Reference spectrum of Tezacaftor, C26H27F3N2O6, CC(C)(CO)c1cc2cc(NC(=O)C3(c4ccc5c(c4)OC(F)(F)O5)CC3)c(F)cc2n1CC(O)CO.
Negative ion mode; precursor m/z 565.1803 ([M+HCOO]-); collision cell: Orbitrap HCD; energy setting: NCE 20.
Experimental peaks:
up to 5%: [489.1618,395.1199]
5 to 30%: [501.1620 [C26H24F3N2O5-],429.1414,415.1262]
over 30%: [519.1730 [C26H26F3N2O6-]]
